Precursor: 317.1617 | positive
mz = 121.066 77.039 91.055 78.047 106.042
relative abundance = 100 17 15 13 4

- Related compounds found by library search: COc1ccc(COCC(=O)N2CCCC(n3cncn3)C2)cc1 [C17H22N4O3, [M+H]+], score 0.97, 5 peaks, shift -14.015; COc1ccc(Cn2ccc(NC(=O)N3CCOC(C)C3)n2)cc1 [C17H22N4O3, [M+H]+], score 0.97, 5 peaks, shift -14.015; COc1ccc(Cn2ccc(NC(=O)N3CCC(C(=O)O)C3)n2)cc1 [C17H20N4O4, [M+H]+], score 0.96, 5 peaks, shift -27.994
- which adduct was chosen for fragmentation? [M+H]+
- Neutral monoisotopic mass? 316.1535
- Give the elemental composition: C16H20N4O3
- What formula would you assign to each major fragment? 121.066 C8H9O+; 91.055 C7H7+; 78.047 C6H6+; 77.039 C6H5+
- Key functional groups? lactam; methoxy; benzene ring
- Structure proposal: COc1ccc(CN2CCCN(c3nnc(C)o3)CC2=O)cc1
- Instrument: Bruker timsTOF Pro 2
- Energy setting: 60 eV
- Collision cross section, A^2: 166.7
